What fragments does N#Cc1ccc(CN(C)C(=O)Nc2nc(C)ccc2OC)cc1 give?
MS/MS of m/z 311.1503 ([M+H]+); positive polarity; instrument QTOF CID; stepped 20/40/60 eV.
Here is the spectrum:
+++ (above 30% of base peak): 92.0498 [C6H6N+] / 116.0501 [C8H6N+] / 165.0666 [C8H9N2O2+] / 311.1512 [C17H19N4O2+]
++ (5-30%): 89.0390 [C7H5+] / 147.0922 [C9H11N2+] / 150.0428 [C7H6N2O2+]
+ (below 5%): 65.0391 / 94.0529 [C5H6N2+] / 122.0478 [C6H6N2O+] / 122.0604 [C7H8NO+] / 137.0715 [C7H9N2O+] / 138.0792 [C7H10N2O+] / 254.1291 [C15H16N3O+]
CCS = 175.6
